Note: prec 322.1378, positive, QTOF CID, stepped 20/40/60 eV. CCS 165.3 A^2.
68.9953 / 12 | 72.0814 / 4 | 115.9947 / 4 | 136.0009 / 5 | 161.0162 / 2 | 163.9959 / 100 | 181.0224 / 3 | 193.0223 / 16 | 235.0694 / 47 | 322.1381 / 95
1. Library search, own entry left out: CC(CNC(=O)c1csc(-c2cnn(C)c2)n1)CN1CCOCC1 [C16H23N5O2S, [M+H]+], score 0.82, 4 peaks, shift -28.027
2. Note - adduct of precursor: [M+H]+
3. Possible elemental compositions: C13H18F3N3O3 (+1.5 ppm), C9H20N7O4P (-2.9 ppm), C12H23ClF3NO3 (-4.1 ppm), C12H24N3O3PS (+9.1 ppm), C11H17F6N3O (+9.2 ppm); 42 CHNOPSFCl formulas within 10 ppm
4. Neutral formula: C13H18F3N3O3
5. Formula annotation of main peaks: 235.0694 C9H10F3N2O2+, 193.0223 C6H4F3N2O2+, 163.9959 C5HF3NO2+, 136.0009 C4HF3NO+, 115.9947 C4F2NO+, 72.0814 C4H10N+, 68.9953 CF3+
6. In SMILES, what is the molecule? CC(CNC(=O)c1conc1C(F)(F)F)CN1CCOCC1
